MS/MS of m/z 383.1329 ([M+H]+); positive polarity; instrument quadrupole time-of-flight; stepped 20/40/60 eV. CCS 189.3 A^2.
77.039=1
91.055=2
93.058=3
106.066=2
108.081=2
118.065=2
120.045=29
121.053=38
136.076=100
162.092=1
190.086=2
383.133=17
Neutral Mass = 382.1253
Formula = C17H17F3N4O3
Fragments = 136.076 C8H10NO+, 120.045 C7H6NO+
Rdbe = 10
Smiles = c1(OC)ccccc1N1CC(C(=O)Nc2cnn(CC(F)(F)F)c2)CC1=O
